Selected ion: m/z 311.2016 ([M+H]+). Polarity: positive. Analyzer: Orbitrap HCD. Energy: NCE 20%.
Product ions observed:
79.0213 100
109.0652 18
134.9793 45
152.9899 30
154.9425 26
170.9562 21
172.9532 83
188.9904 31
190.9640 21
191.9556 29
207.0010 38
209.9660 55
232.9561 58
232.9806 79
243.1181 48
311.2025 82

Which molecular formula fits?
C21H26O2
Major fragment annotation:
109.0652 C7H9O+
Assign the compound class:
Estrane steroids
Resolved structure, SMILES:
C#CC1(O)C=CC2C3CCC4=CC(=O)CCC4C3CCC21CC
Identity:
Gestodene
